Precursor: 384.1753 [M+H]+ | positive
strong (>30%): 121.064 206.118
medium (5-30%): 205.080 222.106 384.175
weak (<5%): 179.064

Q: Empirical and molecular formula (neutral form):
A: C21H25N3O2S
Q: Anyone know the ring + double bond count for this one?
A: 11
Q: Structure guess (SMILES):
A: COc1ccc(CCC(=O)NCCn2nc(C)c(-c3cccs3)c2C)cc1
Q: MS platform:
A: Orbitrap ID-X
Q: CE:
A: NCE 30
